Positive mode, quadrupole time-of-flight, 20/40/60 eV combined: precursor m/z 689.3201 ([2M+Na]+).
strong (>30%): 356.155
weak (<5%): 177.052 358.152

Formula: C15H22F3N3O2
